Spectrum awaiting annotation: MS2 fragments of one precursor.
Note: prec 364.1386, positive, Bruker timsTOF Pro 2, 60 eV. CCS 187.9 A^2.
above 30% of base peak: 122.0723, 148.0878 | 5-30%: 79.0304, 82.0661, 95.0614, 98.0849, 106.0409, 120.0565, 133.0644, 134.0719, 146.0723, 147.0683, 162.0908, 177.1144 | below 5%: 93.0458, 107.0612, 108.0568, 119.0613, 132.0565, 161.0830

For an [M+H]+ ion, the uncharged species has mass 364.1386 - 1.0073 = 363.1313 Da.
Elemental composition C17H16F3N5O (+1.7 ppm, RDBE 11), picked from 85 formulas within 10 ppm.
Fragment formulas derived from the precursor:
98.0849 C5H10N2+, loss of C12H7F3N3O
82.0661 C5H8N+, loss of C12H9F3N4O
Annotation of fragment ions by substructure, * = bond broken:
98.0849 *CN1CCN(*)CC1
Our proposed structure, FC(F)(F)c1ccc2oc(CN3CCN(c4cnccn4)CC3)nc2c1, matches the formula C17H16F3N5O.
